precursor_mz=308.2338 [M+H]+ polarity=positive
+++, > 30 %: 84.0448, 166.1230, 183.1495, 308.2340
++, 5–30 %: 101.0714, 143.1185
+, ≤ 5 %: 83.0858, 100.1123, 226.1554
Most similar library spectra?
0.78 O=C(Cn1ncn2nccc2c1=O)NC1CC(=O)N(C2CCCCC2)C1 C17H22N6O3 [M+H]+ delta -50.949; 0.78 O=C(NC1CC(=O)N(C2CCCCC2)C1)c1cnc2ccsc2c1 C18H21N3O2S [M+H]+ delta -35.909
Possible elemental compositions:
C10H29N9S (-0.5 ppm), C17H29N3O2 (+1.8 ppm), C14H30FN3O3 (-1.9 ppm), C16H34ClNO2 (-4.2 ppm); 9 CHNOPSFCl formulas within 10 ppm
Best-fit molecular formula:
C17H29N3O2
Peak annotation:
226.1554 C11H20N3O2+; 183.1495 C10H19N2O+; 166.1230 C10H16NO+; 143.1185 C7H15N2O+; 101.0714 C4H9N2O+; 84.0448 C4H6NO+; 83.0858 C6H11+
Give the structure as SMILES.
O=C(NC1CCCCC1)NC1CC(=O)N(C2CCCCC2)C1
Instrument:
Bruker timsTOF Pro 2
Collision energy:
stepped 20/40/60 eV
Collision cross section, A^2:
181.4
